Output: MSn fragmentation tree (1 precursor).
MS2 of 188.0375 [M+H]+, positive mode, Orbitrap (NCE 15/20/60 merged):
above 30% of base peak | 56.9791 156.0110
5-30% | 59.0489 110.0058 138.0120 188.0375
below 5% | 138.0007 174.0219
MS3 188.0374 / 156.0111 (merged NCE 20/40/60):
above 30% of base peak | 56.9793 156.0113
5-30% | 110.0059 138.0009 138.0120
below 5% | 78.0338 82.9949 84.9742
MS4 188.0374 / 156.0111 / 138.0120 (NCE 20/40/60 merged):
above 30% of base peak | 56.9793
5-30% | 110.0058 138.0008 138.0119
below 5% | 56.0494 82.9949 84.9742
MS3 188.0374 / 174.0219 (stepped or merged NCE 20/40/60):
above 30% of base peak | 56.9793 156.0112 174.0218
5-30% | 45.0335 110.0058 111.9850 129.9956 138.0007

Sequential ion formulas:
C7H10NO3S+, minus CH4O gives C6H6NO2S+
C7H10NO3S+, minus CH2 gives C6H8NO3S+
formula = C7H9NO3S
name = 2-(1-methoxyethyl)-1,3-thiazole-4-carboxylic acid
smiles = COC(C)c1nc(C(=O)O)cs1
